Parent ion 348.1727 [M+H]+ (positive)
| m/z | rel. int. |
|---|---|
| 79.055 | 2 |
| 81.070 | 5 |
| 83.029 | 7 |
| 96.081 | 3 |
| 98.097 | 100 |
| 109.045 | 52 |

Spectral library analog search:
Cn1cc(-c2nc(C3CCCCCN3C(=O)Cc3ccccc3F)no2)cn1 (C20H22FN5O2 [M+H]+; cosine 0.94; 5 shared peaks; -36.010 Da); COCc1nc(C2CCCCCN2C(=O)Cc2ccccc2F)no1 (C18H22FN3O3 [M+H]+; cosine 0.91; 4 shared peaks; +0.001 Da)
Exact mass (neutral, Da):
347.1645
Candidate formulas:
C18H22FN3O3 (+2.6 ppm), C14H21N9S (+3.9 ppm), C13H25N5O4S (+7.8 ppm), C16H22ClN7 (+8.4 ppm); 52 CHNOPSFCl formulas within 10 ppm
Identify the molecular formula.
C18H22FN3O3
Annotated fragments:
109.045 C7H6F+; 98.097 C6H12N+; 81.070 C6H9+
Resolved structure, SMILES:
O=C(Cc1cccc(F)c1)N1CCCCCC1c1noc(COC)n1
What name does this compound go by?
2-(3-fluorophenyl)-1-{2-[5-(methoxymethyl)-1,2,4-oxadiazol-3-yl]azepan-1-yl}ethan-1-one
Which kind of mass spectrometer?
Bruker timsTOF Pro 2
Collision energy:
60 eV
CCS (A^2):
178.2
